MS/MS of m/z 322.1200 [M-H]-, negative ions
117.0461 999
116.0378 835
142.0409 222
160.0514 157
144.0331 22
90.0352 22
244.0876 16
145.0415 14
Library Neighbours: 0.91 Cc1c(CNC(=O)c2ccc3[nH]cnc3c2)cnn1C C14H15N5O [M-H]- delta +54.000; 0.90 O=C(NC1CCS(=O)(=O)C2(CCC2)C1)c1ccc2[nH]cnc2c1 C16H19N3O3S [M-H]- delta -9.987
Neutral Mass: 323.1270
Candidate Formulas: C18H17N3O3 (+0.9 ppm), C10H18F5N3O3 (+1.4 ppm), C13H23F2N3S2 (-8.9 ppm), C14H13N9O (+9.2 ppm), C15H27Cl2NS (+9.7 ppm); 44 CHNOPSFCl formulas within 10 ppm
Formula: C18H17N3O3
Fragments: 160.0514 C8H6N3O-; 142.0409 C8H4N3-; 117.0461 C7H5N2-; 116.0378 C7H4N2-
Smiles: Cc1ccccc1C(CC(=O)O)NC(=O)c1ccc2[nH]ncc2c1
Name: 3-[(1H-indazol-5-yl)formamido]-3-(2-methylphenyl)propanoic acid
Instrument: Bruker timsTOF Pro 2
Collision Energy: 60 eV
Ccs: 186.3
